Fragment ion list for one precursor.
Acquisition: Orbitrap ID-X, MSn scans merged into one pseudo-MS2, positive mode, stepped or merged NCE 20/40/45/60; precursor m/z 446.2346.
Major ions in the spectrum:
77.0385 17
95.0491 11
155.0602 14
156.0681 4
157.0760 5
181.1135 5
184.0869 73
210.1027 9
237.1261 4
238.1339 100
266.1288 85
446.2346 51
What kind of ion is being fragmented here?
[M+H]+
State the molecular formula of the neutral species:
C26H28FN5O
Functional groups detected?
amide; aniline nitrogen; benzene ring; piperidine; piperazine; aryl fluoride
2D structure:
O=C(C1CCN(c2ccc(-c3ccccc3)nn2)CC1)N1CCN(c2ccccc2F)CC1
